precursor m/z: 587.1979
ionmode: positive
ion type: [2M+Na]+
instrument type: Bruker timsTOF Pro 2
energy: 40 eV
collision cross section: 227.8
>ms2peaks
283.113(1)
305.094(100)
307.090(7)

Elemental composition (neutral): C13H18N2O3S. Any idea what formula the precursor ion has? C26H36N4NaO6S2+.
